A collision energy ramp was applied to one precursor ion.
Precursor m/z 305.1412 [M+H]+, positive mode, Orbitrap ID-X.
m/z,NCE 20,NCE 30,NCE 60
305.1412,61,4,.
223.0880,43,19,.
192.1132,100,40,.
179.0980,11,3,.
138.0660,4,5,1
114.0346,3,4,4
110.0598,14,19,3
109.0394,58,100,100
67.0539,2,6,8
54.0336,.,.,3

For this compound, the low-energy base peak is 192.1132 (C10H14N3O+) and the high-energy base peak is 109.0394 (C5H5N2O+).
{"fragments": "223.0880 C11H12FN2O2+; 192.1132 C10H14N3O+; 179.0980 C10H12FN2+; 110.0598 C6H8NO+; 109.0394 C5H5N2O+", "formula": "C15H17FN4O2", "smiles": "c1cc(OCC2CCN(C(=O)c3ccnn3C)C2)ncc1F"}
